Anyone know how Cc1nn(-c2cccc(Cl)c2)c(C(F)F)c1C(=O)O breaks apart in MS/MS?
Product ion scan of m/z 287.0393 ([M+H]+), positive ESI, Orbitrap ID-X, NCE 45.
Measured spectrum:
| m/z | rel. int. | ion |
|---|---|---|
| 42.034 | 10 |  |
| 129.010 | 18 |  |
| 139.006 | 20 |  |
| 147.048 | 28 |  |
| 151.018 | 20 |  |
| 152.026 | 17 |  |
| 168.068 | 23 |  |
| 176.026 | 16 | C10H7ClN+ |
| 182.017 | 30 |  |
| 183.012 | 10 |  |
| 188.074 | 76 | C11H9FN2+ |
| 192.044 | 10 |  |
| 193.053 | 56 | C10H10ClN2+ |
| 203.037 | 80 | C11H8ClN2+ |
| 219.032 | 100 | C11H8ClN2O+ |
| 223.043 | 46 | C11H9ClFN2+ |
| 243.049 | 21 | C11H10ClF2N2+ |
| 247.027 | 29 | C12H8ClN2O2+ |
| 287.039 | 35 | C12H10ClF2N2O2+ |
